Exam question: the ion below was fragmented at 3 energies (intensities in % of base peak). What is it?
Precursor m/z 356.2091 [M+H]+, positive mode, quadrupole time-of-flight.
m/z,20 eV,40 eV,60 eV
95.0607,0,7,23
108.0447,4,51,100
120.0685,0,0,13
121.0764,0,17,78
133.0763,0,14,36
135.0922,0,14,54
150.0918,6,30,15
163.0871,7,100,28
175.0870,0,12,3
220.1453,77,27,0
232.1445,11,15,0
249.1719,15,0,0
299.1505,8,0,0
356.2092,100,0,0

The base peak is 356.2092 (C19H26N5O2+) when the collision energy is low and 108.0447 (C6H6NO+) when it is high.
Formula	C19H25N5O2
Smiles	Cc1[nH]ccc1C(=O)NCC1CCC(=O)N(C2CC2)C1c1nccn1C
